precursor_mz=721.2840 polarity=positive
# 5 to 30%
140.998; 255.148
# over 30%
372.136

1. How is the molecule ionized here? [2M+Na]+
2. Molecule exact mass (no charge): 349.1460
3. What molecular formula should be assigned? C17H23N3O3S
4. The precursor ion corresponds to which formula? C34H46N6NaO6S2+
5. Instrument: Bruker timsTOF Pro 2
6. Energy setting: 40 eV
7. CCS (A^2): 258.3
